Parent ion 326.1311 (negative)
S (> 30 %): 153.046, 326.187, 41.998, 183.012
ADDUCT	[M-H]-
CANDIDATE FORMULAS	C18H18FN3O2 (+0.2 ppm), C10H19F6N3O2 (+0.7 ppm), C11H18FN9S (-1.9 ppm); 22 CHNOPSFCl formulas within 5 ppm
FORMULA	C18H18FN3O2
FRAGMENTS	41.998 CNO-
DIAGNOSTIC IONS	41.998 = cyanate
RDBE	11
SMILES	NC(=O)c1cc(NC(=O)NC2(Cc3ccccc3)CC2)ccc1F
INSTRUMENT	Orbitrap ID-X
COLLISION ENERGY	NCE 45%
